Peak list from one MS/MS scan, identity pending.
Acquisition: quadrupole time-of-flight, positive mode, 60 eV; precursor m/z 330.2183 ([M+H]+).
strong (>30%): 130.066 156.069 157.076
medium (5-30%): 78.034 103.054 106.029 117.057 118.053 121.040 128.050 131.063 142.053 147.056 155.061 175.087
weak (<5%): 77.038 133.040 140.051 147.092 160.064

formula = C19H27N3O2
smiles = O=C(c1cccnc1N1CCCC1)N1CCCC(OCC2CC2)C1
